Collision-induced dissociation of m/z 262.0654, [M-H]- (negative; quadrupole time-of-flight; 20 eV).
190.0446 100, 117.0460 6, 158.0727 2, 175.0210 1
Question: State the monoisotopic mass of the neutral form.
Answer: 263.0728
Question: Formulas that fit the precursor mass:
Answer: C12H13N3O2S (-0.7 ppm), C10H15FNO4P (+1.5 ppm), C13H14NO3P (+5.9 ppm), C7H8F3N7O (-6.0 ppm), C8H9N9S (+9.6 ppm); 30 CHNOPSFCl formulas within 10 ppm
Question: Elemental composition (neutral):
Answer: C12H13N3O2S
Question: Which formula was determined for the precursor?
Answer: C12H12N3O2S-
Question: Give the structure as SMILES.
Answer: CN(CCC(=O)O)c1nnc(-c2ccccc2)s1
Question: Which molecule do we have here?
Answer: 3-[methyl(5-phenyl-1,3,4-thiadiazol-2-yl)amino]propanoic acid
